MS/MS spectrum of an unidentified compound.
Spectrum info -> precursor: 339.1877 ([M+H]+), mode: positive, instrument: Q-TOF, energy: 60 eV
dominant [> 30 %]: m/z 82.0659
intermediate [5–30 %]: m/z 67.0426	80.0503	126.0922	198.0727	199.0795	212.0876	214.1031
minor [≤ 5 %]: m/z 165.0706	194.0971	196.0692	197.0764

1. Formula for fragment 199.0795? C13H10FN+
2. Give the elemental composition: C21H23FN2O
3. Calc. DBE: 11
4. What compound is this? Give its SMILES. O=C(CCC1CCNC1)N1CCc2cc(-c3cccc(F)c3)ccc21
